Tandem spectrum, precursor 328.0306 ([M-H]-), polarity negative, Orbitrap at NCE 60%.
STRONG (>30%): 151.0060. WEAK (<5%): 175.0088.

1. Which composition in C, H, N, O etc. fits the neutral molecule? C16H12ClN3OS
2. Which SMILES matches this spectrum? Cc1nc(Nc2ccc(Cl)cc2)sc1C(=O)c1ccncc1
